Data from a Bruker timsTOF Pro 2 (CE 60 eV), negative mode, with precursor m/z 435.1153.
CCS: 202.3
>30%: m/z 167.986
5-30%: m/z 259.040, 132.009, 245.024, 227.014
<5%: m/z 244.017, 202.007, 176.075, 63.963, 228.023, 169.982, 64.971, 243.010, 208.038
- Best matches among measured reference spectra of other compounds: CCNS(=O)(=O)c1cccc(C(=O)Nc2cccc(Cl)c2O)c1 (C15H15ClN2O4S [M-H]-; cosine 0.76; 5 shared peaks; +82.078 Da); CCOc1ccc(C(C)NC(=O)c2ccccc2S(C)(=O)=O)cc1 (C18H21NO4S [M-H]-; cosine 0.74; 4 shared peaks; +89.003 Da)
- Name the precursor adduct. [M-H]-
- What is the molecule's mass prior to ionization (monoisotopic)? 436.1224
- Formulas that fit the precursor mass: C21H25ClN2O4S (+0.5 ppm), C14H24F3N2O8P (+0.8 ppm), C18H21ClN6O5 (-8.3 ppm); 267 CHNOPSFCl formulas within 10 ppm
- Top-ranked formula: C21H25ClN2O4S
- What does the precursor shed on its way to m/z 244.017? C8H17NO2S
- RDBE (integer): 10
- Can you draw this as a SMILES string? COc1ccc(Cl)cc1NC(=O)c1cccc(S(=O)(=O)N(C)C2CCCCC2)c1
